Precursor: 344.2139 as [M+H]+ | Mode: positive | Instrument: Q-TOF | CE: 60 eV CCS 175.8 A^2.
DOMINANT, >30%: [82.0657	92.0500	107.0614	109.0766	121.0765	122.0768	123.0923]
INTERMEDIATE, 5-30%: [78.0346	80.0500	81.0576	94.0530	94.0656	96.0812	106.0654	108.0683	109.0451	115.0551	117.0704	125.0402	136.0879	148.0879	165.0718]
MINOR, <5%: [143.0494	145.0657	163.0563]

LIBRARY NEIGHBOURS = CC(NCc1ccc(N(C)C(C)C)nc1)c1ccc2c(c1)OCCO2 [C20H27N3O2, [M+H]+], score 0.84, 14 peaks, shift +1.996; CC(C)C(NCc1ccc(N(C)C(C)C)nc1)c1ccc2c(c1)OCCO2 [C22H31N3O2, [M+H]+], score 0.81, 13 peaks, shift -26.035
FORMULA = C20H26FN3O
SMILES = CC(C)N(C)c1ccc(CNC2CCCOc3c(F)cccc32)cn1
